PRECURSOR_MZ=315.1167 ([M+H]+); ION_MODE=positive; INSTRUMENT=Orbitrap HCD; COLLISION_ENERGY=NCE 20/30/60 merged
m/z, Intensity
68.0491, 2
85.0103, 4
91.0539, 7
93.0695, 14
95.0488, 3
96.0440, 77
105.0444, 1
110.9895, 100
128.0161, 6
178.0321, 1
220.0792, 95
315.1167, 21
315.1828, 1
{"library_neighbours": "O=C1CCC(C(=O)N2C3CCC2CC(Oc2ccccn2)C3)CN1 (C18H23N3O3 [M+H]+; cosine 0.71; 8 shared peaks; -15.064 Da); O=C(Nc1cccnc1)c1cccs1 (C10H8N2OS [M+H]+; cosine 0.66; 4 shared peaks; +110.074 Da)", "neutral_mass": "314.1089", "candidate_formulas": "C12H21F2O5P (-0.1 ppm), C25H14 (-0.4 ppm), C17H18N2O2S (+1.7 ppm); 25 CHNOPSFCl formulas within 5 ppm", "formula": "C17H18N2O2S", "smiles": "O=C(c1ccsc1)N1C2CCC1CC(Oc1cccnc1)C2"}
